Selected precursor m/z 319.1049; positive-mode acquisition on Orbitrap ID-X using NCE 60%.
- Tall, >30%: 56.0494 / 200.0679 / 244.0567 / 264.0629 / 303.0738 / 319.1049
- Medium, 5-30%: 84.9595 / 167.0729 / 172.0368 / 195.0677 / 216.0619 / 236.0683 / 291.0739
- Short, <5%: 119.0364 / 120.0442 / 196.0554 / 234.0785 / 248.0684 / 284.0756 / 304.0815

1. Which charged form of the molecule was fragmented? [M+H]+
2. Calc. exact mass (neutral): 318.0980
3. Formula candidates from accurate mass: C17H13F3N2O (-1.2 ppm), C14H20ClFN2OS (+2.3 ppm), C12H25ClFO2PS (-2.9 ppm); 32 CHNOPSFCl formulas within 5 ppm
4. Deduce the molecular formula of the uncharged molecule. C17H13F3N2O
5. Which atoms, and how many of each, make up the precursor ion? C17H14F3N2O+
6. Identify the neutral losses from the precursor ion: C2H4 (ethylene) to 291.0739
7. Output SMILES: CCc1nc(=O)c2ccccc2n1-c1cccc(C(F)(F)F)c1
